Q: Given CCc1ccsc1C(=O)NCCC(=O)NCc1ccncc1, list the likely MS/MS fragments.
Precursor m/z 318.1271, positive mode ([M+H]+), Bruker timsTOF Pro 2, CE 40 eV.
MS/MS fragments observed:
#Peak m/z	abundance	assignment
77.0383	3	C6H5+
97.0109	6	C5H5S+
109.0763	2	C6H9N2+
111.0265	13	C6H7S+
121.0111	2	C7H5S+
139.0218	100	C7H7OS+
141.0183	6
163.0872	2	C9H11N2O+
CCS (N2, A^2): 170.1
